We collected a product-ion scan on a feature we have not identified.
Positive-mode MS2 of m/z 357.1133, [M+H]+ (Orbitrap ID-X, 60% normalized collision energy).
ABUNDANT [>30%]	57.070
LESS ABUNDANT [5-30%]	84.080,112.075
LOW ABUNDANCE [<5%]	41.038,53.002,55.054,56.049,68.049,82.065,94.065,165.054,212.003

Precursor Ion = C17H23Cl2N2O2+
Formula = C17H22Cl2N2O2
Rdbe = 7
Smiles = CC(C)(C)C(=O)N1CCC(C(=O)Nc2ccc(Cl)c(Cl)c2)CC1
